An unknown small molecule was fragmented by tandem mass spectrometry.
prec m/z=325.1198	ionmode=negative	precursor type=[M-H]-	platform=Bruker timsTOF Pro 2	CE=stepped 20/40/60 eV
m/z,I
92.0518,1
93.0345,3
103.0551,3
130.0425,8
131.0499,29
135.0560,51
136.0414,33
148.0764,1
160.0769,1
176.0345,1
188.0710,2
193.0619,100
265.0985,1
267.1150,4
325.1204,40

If [M-H]- is correct, the neutral compound is 325.1198 + 1.0073 = 326.1271 Da.
We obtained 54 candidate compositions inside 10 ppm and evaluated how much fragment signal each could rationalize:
C11H18N8O2S -0.8 ppm, 100%
C18H18N2O4 +1.3 ppm, 100%
C15H19FN2O5 -2.2 ppm, 100%
C13H19ClN6O2 +3.9 ppm, 100%
Result: C18H18N2O4 (+1.3 ppm, RDBE 11). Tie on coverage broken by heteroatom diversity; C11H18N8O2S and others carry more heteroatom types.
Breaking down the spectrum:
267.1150 C16H15N2O2-, loss of C2H2O2
193.0619 C9H9N2O3-, loss of C9H8O
136.0414 C7H6NO2-, loss of C11H11NO2
131.0499 C9H7O-, loss of C9H10N2O3
130.0425 C9H6O-, loss of C9H11N2O3
93.0345 C6H5O-, loss of C12H12N2O3
Bond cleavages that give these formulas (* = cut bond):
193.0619 *NC(=O)COc1cccc(C(N)=O)c1
136.0414 *Oc1cccc(C(N)=O)c1
131.0499 *C1CCc2c(O)cccc21
Verdict: 3-{[(4-hydroxy-2,3-dihydro-1H-inden-1-yl)carbamoyl]methoxy}benzamide, formula C18H18N2O4, SMILES NC(=O)c1cccc(OCC(=O)NC2CCc3c(O)cccc32)c1.
